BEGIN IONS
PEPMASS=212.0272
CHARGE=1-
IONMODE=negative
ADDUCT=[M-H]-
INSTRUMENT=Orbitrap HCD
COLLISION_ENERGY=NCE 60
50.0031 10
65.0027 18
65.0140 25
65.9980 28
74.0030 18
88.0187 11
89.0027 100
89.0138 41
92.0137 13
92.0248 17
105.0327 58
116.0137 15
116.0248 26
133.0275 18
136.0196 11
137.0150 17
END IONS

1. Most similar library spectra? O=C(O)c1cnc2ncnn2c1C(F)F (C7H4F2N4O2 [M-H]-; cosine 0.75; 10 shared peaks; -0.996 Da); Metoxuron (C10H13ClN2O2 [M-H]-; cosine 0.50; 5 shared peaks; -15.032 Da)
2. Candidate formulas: C8H5F2N3O2 (-2.4 ppm), C11H4FN3O (+3.0 ppm), C9H9FNO2P (-4.8 ppm); 5 CHNOPSFCl formulas within 5 ppm
3. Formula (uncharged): C8H5F2N3O2
4. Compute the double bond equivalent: 7
5. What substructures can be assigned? carboxylic acid, pyrazole, pyrimidine
6. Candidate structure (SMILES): O=C(O)c1cnc2ccnn2c1C(F)F
